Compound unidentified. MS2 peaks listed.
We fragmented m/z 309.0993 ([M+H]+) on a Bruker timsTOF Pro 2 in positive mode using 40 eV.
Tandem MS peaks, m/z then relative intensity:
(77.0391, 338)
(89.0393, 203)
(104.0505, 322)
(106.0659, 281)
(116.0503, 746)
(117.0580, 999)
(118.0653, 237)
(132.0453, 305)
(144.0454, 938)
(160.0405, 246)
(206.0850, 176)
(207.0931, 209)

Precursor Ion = C16H13N4O3+
Diagnostic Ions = 77.0391 = phenyl
Formula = C16H12N4O3
Smiles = c1(C(=O)Nc2cccc(C(=O)O)c2)cn(-c2ccccc2)nn1
